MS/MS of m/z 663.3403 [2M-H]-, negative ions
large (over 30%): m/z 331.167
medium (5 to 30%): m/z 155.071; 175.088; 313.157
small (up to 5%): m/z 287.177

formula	C18H24N2O4
rdbe	8
smiles	C1CCN(c2cccc(NC(=O)CC(CC)(CC)C(=O)O)c2)C1=O
instrument	Bruker timsTOF Pro 2
collision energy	40 eV
ccs	245.8
